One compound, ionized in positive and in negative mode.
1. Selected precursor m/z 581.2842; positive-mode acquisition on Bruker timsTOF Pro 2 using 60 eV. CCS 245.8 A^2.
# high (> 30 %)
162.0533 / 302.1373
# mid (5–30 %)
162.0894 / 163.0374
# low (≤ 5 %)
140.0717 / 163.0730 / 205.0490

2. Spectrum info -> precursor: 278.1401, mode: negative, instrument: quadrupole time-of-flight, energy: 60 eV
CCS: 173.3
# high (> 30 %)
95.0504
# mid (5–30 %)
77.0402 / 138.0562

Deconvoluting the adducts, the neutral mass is 279.1475 from 581.2842 as [2M+Na]+; 279.1474 from 278.1401 as [M-H]-.
- Candidate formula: C15H21NO4
- Major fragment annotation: from the [M-H]- precursor, 138.0562 C7H8NO2-; 95.0504 C6H7O-; 77.0402 C6H5-
- SMILES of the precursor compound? CCc1ccc(C(=O)NC2(CC(=O)O)CCCCC2)o1
